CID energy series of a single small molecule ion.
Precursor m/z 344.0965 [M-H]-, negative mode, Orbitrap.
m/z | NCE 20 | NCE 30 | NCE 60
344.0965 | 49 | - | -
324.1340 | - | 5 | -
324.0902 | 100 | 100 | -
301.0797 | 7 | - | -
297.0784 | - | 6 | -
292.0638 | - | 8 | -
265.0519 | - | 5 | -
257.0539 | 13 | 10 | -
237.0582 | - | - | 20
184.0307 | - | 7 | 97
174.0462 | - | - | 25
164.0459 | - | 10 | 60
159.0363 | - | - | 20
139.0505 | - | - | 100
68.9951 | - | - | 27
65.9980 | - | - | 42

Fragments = 324.0902 C16H11FN5O2-
Formula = C16H13F2N5O2
Smiles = c1ccc(F)c(Nc2cc(-n3ncc(C(=O)OC)c3C)ncn2)c1F
Name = methyl 1-[6-(2,6-difluoroanilino)-4-pyrimidinyl]-5-methyl-1H-pyrazole-4-carboxylate
